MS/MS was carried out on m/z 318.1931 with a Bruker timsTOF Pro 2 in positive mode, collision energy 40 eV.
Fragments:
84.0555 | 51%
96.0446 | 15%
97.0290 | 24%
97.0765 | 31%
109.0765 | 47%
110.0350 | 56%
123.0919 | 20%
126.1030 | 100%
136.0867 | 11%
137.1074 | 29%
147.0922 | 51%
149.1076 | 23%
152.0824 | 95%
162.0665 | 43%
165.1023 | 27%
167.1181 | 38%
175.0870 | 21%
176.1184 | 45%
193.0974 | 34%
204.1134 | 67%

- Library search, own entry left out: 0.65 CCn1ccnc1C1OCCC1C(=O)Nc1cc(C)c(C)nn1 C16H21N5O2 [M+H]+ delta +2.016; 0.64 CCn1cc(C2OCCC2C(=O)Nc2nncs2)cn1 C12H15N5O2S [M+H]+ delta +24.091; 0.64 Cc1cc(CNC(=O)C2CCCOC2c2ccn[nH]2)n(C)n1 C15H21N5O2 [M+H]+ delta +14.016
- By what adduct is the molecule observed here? [M+H]+
- MolecularFormula: C16H23N5O2
- Fragment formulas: 204.1134 C11H14N3O+, 152.0824 C7H10N3O+, 126.1030 C6H12N3+
- Annotation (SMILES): Cc1c(C2OCCC2C(=O)Nc2cc(C(C)C)n[nH]2)cnn1C
